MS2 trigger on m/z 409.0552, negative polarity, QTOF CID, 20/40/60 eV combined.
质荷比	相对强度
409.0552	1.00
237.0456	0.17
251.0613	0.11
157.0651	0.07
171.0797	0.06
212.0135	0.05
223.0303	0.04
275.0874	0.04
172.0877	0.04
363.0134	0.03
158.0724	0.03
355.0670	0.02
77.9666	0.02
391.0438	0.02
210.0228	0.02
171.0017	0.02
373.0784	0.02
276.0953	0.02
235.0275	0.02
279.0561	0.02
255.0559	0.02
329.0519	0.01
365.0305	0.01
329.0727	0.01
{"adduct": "[M-H]-", "formula": "C17H16ClFN4O3S", "fragments": "363.0134 C15H9ClFN4O2S-, 251.0613 C10H11N4O2S-, 172.0877 C10H10N3-", "smiles": "NS(=O)(=O)c1ccc2[nH]c(N3CCOC(c4ccc(F)cc4Cl)C3)nc2c1"}
